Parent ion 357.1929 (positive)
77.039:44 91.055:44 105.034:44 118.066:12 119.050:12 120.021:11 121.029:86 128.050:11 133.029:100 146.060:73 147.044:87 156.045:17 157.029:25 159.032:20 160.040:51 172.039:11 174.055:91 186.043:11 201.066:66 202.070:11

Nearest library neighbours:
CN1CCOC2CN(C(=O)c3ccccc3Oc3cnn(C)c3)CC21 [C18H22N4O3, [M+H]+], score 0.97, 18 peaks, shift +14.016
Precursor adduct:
[M+H]+
Possible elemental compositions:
C18H32Cl2F2 (+2.0 ppm), C19H24N4O3 (+2.2 ppm), C10H29N8O2PS (-4.4 ppm), C14H24F4N4O2 (+5.9 ppm), C14H33ClN4S2 (+5.9 ppm); 50 CHNOPSFCl formulas within 10 ppm
Which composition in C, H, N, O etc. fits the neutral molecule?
C19H24N4O3
Diagnostic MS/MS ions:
105.034 = benzoyl, 77.039 = phenyl
Annotated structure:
Cn1cc(Oc2ccccc2C(=O)NCC2CN(C3CC3)CCO2)cn1
Library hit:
N-[(4-cyclopropylmorpholin-2-yl)methyl]-2-[(1-methyl-1H-pyrazol-4-yl)oxy]benzamide
MS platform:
Bruker timsTOF Pro 2
Which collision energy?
60 eV
CCS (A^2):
187.8
